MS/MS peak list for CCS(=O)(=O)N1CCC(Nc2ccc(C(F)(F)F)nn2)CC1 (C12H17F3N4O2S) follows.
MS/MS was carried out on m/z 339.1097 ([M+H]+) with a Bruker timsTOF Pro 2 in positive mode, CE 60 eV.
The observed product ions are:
68.050 53 C4H6N+
82.066 211 C5H8N+
84.082 999 C5H10N+
89.020 116
112.113 32
116.031 319
122.027 30 C3H8NO2S+
144.037 179 C5H4F2N3+
164.043 176 C5H5F3N3+
Collision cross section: 169.8
